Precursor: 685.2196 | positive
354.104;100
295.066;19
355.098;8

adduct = [2M+Na]+
formula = C14H16F3N3O3
rdbe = 7
instrument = Bruker timsTOF Pro 2
collision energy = 60 eV
ccs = 234.0
